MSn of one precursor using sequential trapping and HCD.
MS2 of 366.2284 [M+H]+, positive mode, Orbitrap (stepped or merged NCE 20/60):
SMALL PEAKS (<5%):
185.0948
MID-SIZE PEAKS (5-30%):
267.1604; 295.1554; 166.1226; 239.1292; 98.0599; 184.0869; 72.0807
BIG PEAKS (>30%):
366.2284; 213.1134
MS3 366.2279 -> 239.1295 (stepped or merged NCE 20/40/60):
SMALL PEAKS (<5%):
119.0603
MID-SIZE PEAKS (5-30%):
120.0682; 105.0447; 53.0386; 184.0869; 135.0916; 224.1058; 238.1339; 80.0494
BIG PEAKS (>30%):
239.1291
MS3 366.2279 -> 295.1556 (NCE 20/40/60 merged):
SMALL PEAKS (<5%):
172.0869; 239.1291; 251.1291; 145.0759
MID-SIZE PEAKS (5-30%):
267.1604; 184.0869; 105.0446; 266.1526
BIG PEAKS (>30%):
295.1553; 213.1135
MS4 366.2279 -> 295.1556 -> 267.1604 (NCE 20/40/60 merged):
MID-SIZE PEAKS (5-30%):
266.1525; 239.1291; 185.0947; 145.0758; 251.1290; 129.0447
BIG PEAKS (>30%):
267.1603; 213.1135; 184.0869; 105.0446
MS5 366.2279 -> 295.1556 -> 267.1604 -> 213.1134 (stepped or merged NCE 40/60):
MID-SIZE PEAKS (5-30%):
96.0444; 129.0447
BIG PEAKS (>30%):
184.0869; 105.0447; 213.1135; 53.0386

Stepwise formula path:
C21H28N5O+ -(C7H13NO)-> C14H15N4+
C21H28N5O+ -(C4H9N)-> C17H19N4O+ -(CO)-> C16H19N4+ -(C4H6)-> C12H13N4+
Formula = C21H27N5O
Smiles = CCc1cc(N2CCC(C(=O)N3CCCC3)CC2)nc(-c2ccccn2)n1
